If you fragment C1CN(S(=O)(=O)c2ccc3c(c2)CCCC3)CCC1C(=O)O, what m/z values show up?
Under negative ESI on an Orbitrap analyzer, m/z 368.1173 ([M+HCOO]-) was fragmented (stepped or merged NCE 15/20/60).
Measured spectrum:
#MZ,RA
322.1116,1000
195.0474,425
278.1206,231
210.0583,179
63.9618,66
64.9696,31
